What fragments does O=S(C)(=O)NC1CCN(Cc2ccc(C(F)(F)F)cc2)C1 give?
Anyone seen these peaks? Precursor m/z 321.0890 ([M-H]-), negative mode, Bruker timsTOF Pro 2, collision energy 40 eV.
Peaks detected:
w (0-5%) at m/z 186.0560.
m (5-30%) at m/z 63.9622 [O2S-]; 78.9733 [HNO2S-]; 78.9856 [CH3O2S-]; 120.0123 [C3H6NO2S-]; 166.0464 [C9H6F2N-]; 321.0885 [C13H16F3N2O2S-].
s (30-100%) at m/z 93.9967 [CH4NO2S-].
Ion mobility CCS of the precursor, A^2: 174.5
